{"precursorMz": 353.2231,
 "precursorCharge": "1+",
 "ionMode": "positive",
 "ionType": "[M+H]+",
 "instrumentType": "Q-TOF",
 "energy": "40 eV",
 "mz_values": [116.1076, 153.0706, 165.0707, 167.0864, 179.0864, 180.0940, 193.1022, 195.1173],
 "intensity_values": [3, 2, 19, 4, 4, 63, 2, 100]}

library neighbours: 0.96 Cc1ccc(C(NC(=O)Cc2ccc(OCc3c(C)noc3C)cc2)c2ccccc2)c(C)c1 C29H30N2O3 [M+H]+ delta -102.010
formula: C22H28N2O2
precursor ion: C22H29N2O2+
smiles: Cc1cccc(C(NC(=O)N2CCCC(CO)C2)c2cccc(C)c2)c1
